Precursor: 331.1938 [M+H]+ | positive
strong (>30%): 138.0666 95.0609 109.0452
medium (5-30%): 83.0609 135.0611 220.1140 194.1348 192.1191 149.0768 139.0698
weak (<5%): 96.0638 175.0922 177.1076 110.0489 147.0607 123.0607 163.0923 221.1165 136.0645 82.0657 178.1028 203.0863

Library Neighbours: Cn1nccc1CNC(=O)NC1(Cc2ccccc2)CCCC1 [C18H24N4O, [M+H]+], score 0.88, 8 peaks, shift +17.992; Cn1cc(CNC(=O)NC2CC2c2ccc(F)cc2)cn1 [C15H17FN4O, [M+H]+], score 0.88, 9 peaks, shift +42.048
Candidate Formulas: C16H28FN2O2P (-2.2 ppm), C18H23FN4O (+2.8 ppm), C8H21F3N10O (+4.0 ppm), C18H31FS2 (+4.2 ppm); 28 CHNOPSFCl formulas within 10 ppm
Formula: C18H23FN4O
Diagnostic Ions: 109.0452 = fluorobenzyl
Smiles: Cn1cc(CNC(=O)N2CCC(Cc3cccc(F)c3)CC2)cn1
Instrument: Bruker timsTOF Pro 2
Collision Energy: 40 eV
Ccs: 172.8
